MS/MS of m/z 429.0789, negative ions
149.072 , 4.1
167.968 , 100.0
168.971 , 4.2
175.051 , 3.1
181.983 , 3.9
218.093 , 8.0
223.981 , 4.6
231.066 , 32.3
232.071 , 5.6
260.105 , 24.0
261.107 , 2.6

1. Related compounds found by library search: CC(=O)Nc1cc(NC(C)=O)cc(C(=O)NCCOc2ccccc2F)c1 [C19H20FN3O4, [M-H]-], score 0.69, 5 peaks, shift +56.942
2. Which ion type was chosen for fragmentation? [M-H]-
3. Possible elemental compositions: C20H19ClN4O3S (-1.1 ppm), C12H23ClF4N4O2S2 (-5.9 ppm), C20H19Cl2F3N2O (+8.2 ppm), C17H16ClN8O2P (+9.2 ppm); 314 CHNOPSFCl formulas within 10 ppm
4. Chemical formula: C20H19ClN4O3S
5. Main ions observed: 260.105 C13H14N3O3-; 218.093 C11H12N3O2-; 175.051 C9H7N2O2-; 167.968 C7H3ClNS-; 149.072 C8H9N2O-
6. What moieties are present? amide; benzene ring; pyridine; thiophene; aryl chloride
7. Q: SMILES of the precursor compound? CCN(CC(=O)Nc1ccc(NC(C)=O)cc1)C(=O)c1cc2c(Cl)cncc2s1
8. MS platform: Bruker timsTOF Pro 2
9. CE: 40 eV
10. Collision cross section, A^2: 205.4
